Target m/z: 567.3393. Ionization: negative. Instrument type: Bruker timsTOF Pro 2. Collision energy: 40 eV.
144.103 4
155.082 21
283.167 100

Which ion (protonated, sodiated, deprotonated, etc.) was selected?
[2M-H]-
Calculate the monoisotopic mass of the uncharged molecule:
284.1736
Identify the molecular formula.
C14H24N2O4
What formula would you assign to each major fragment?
283.167 C14H23N2O4-; 155.082 C7H11N2O2-; 144.103 C7H14NO2-
Functional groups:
carboxylic acid; amide; lactam
Suggested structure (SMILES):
CC(C)CC(CNC(=O)C1CCN(C)C(=O)C1)C(=O)O
